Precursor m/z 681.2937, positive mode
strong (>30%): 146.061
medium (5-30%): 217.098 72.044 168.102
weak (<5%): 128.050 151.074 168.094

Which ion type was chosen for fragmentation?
[2M+H]+
Molecular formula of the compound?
C19H20N2O4
Enter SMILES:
COc1ccc(OCCNC(=O)C2CC(=O)Nc3ccccc32)cc1
Which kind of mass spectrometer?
Bruker timsTOF Pro 2
Which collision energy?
60 eV
CCS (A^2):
248.2
